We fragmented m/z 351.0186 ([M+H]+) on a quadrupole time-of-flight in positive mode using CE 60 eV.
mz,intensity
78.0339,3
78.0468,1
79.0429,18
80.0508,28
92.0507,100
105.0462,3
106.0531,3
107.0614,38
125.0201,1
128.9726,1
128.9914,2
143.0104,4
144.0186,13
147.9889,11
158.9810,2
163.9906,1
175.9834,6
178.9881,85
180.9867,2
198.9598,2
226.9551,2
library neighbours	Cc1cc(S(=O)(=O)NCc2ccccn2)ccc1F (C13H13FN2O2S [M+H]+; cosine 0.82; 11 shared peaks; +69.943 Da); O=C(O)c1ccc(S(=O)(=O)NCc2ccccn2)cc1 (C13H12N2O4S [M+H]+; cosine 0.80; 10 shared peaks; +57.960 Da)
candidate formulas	C8H14Cl2FN4O4P (-0.1 ppm), C13H10ClF3N2O2S (+2.8 ppm), C14H5F3N4O2S (+8.0 ppm), C12H8ClN6O3P (+8.3 ppm); 140 CHNOPSFCl formulas within 10 ppm
formula	C13H10ClF3N2O2S
fragments	144.0186 C7H3F3+; 143.0104 C7H2F3+; 78.0339 C5H4N+
smiles	O=S(=O)(NCc1ccccn1)c1ccc(Cl)cc1C(F)(F)F
